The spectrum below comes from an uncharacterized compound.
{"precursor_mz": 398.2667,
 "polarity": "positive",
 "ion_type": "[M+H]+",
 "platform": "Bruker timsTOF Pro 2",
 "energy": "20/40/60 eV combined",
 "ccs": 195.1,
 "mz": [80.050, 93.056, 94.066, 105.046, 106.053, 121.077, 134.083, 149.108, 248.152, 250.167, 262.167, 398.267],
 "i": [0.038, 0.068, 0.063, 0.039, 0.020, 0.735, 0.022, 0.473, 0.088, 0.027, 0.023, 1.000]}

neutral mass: 397.2590
fragments: 248.152 C12H18N5O+; 149.108 C9H13N2+; 121.077 C7H9N2+
formula: C21H31N7O
groups: amide, secondary amine, aniline nitrogen, pyrrolidine, pyrazole, pyrimidine
smiles: CNC(=O)c1nc(C)c(C)c(N2CCC(NCc3c(C4CCC4)cnn3C)C2)n1
